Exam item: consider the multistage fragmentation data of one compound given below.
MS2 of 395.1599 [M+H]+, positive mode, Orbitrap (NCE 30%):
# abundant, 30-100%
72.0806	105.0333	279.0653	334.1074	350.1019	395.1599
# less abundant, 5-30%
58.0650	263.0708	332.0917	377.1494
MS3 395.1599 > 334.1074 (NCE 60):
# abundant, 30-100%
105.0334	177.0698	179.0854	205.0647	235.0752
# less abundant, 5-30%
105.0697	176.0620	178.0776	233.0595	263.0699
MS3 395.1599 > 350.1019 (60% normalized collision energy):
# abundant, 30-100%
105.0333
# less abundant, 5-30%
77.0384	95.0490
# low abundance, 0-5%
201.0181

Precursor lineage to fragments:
C22H23N2O5+ -(C2H7NO)-> C20H16NO4+
C22H23N2O5+ -(C2H7N)-> C20H16NO5+
Formula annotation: C22H22N2O5
Enter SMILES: CN(C)CCN1C(=O)C(=O)C(=C(O)c2ccccc2)C1c1ccc2c(c1)OCO2
